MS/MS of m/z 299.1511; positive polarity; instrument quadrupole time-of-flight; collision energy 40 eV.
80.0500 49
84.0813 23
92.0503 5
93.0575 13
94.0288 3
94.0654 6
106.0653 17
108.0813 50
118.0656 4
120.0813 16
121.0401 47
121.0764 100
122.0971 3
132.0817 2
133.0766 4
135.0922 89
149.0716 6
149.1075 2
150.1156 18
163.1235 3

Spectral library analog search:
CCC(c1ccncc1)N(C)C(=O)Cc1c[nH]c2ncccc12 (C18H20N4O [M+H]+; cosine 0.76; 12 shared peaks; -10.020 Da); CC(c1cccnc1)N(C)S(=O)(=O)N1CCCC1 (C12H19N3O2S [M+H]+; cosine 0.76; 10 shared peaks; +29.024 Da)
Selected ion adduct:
[M+H]+
What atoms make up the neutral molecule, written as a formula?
C16H18N4O2
Report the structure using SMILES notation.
CCC(c1ccncc1)N(C)Cc1nc(-c2ccoc2)no1
What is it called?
{[3-(furan-3-yl)-1,2,4-oxadiazol-5-yl]methyl}(methyl)[1-(pyridin-4-yl)propyl]amine
